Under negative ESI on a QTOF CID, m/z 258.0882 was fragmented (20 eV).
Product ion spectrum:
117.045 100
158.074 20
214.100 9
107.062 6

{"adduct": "[M-H]-", "neutral_mass": "259.0957", "precursor_ion": "C13H12N3O3-", "fragments": "214.100 C12H12N3O-, 158.074 C9H8N3-", "neutral_losses": "CO2 (carbon dioxide) to 214.100", "formula": "C13H13N3O3", "rdbe": "9", "groups": "carboxylic acid, amide, benzene ring, pyrazole", "smiles": "CCC(=O)Nc1ccccc1-n1ccc(C(=O)O)n1"}
